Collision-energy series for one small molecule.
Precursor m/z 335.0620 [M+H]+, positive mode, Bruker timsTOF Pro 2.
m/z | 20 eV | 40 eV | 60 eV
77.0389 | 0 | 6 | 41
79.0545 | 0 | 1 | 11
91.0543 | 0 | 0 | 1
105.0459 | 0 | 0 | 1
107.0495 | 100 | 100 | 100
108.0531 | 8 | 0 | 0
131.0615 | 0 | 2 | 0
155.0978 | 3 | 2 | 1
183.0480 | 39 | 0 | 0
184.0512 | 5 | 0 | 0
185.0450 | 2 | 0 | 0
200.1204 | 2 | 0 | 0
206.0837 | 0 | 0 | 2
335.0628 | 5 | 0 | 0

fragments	183.0480 C9H11O2S+, 79.0545 C6H7+, 77.0389 C6H5+
formula	C16H15ClN2O2S
smiles	CCS(=O)(=O)c1ccc(CNc2c(Cl)cccc2C#N)cc1
